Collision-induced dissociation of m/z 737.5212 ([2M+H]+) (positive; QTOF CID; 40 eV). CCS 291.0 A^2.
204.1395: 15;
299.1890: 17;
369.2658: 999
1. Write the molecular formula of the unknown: C22H32N4O
2. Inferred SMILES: CC(C)(C)CNc1cccc(C(=O)N2CCC(c3c[nH]nc3C)CC2)c1C
